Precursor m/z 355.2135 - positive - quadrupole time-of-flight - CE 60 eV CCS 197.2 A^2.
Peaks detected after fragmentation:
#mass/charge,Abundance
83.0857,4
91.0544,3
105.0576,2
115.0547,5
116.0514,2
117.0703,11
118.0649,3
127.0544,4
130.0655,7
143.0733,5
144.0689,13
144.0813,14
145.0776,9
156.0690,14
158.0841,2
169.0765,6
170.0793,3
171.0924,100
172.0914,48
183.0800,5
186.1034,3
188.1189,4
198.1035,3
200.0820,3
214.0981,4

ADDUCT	[M+H]+
FORMULA	C20H26N4O2
GROUPS	amide, benzene ring, imidazole
SMILES	CC(NC(=O)CNC(=O)C1CCCCC1)c1ccc(-n2ccnc2)cc1
